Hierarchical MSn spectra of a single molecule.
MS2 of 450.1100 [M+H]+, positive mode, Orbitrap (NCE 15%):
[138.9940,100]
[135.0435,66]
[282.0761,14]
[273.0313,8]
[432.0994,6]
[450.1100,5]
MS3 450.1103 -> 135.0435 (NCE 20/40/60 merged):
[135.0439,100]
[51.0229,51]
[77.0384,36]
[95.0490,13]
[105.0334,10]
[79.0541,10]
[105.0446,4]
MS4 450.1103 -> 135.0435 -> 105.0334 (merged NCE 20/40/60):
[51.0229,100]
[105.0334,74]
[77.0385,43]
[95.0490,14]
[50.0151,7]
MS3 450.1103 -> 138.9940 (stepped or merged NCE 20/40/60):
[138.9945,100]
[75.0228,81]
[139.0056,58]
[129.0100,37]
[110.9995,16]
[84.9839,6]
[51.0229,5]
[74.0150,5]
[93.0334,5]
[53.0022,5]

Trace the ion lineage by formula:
C25H21ClNO5+ -(C17H14ClNO3)-> C8H7O2+ -(CH2O)-> C7H5O+
C25H21ClNO5+ -(C18H17NO4)-> C7H4ClO+
1. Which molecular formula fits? C25H20ClNO5
2. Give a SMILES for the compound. CC(C(=O)c1ccc(Cl)cc1)C1(O)C(=O)N(Cc2ccc3c(c2)OCO3)c2ccccc21
